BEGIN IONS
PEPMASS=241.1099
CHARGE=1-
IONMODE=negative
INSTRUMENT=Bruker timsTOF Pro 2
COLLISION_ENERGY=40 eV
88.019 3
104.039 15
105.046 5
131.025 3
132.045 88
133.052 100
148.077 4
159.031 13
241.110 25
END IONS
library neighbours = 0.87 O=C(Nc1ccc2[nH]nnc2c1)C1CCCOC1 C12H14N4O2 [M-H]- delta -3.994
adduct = [M-H]-
neutral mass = 242.1168
formula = C13H14N4O
fragments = 159.031 C7H3N4O-; 133.052 C6H5N4-
smiles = O=C(Nc1ccc2[nH]nnc2c1)C1C2CCCC21
